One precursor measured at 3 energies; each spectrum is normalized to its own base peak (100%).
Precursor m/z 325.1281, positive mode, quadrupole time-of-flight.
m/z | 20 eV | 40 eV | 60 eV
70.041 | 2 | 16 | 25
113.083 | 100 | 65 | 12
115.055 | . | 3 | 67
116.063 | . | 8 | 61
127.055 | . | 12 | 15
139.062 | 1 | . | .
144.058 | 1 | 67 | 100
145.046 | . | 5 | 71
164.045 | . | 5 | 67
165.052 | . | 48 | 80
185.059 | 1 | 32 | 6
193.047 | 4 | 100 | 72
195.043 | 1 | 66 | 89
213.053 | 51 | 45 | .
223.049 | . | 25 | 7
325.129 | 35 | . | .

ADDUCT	[M+H]+
FORMULA	C15H15F3N4O
SMILES	CN(Cc1nnc[nH]1)C(=O)C1CC1c1cccc(C(F)(F)F)c1
NAME	N-methyl-N-[(4H-1,2,4-triazol-3-yl)methyl]-2-[3-(trifluoromethyl)phenyl]cyclopropane-1-carboxamide
